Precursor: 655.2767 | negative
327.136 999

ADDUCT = [2M-H]-
FORMULA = C18H20N2O4
FRAGMENTS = 327.136 C18H19N2O4-
INSTRUMENT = Bruker timsTOF Pro 2
COLLISION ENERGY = 20 eV
CCS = 254.6
